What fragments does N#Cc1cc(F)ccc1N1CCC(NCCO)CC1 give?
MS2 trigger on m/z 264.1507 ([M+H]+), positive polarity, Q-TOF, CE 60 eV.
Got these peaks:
BEGIN PEAKS
mass_to_charge=95.0296 relInt=32 id=C6H4F+
mass_to_charge=100.0189 relInt=35
mass_to_charge=107.0294 relInt=12 id=C7H4F+
mass_to_charge=120.0252 relInt=82 id=C7H3FN+
mass_to_charge=122.0409 relInt=36 id=C7H5FN+
mass_to_charge=133.0452 relInt=13 id=C9H6F+
mass_to_charge=134.0416 relInt=23 id=C8H5FN+
mass_to_charge=135.0483 relInt=43 id=C8H6FN+
mass_to_charge=146.0411 relInt=9 id=C9H5FN+
mass_to_charge=147.0358 relInt=100 id=C8H4FN2+
mass_to_charge=148.0334 relInt=36
mass_to_charge=148.0559 relInt=23 id=C9H7FN+
mass_to_charge=149.0521 relInt=28 id=C8H6FN2+
mass_to_charge=161.0517 relInt=15 id=C9H6FN2+
mass_to_charge=161.0642 relInt=14 id=C10H8FN+
mass_to_charge=162.0591 relInt=14 id=C9H7FN2+
mass_to_charge=184.0570 relInt=14 id=C12H7FN+
mass_to_charge=185.0638 relInt=76 id=C12H8FN+
mass_to_charge=186.0689 relInt=42
mass_to_charge=187.0675 relInt=43 id=C11H8FN2+
END PEAKS
CCS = 156.6
